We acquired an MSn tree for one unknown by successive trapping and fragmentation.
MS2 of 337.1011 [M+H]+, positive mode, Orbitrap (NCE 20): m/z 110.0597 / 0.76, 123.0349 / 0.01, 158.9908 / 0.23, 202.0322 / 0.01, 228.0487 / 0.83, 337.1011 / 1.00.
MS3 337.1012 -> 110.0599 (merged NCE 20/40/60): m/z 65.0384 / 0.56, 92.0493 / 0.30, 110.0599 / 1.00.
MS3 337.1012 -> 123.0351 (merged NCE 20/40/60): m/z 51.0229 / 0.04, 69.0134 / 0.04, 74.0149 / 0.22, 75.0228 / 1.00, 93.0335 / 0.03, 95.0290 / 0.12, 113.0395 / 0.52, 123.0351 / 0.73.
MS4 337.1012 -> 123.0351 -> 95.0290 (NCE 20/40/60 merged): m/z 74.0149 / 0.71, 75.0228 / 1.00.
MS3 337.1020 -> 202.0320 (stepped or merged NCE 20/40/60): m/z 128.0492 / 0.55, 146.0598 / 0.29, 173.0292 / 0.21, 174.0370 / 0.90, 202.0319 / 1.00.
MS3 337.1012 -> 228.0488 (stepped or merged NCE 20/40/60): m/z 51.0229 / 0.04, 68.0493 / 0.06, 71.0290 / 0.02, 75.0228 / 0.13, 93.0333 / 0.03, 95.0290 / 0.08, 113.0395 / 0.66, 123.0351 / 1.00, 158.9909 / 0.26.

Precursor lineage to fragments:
C16H18FN2O3S+ -(C10H10FNO2S)-> C6H8NO+
C16H18FN2O3S+ -(C6H7NO)-> C10H11FNO2S+
formula	C16H17FN2O3S
smiles	Cc1cccc(OC2CCN(S(=O)(=O)c3ccc(F)cc3)C2)n1
